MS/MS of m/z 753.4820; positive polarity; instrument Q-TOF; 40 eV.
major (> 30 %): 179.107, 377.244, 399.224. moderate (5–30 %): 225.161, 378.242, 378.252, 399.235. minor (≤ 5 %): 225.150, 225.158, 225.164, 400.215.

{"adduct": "[2M+H]+", "formula": "C21H32N2O4", "fragments": "377.244 C21H33N2O4+, 225.161 C12H21N2O2+, 179.107 C11H15O2+", "smiles": "COc1cc(C)c(C(C)NC(=O)CN2CCOC3(CCCC3)C2)cc1OC"}
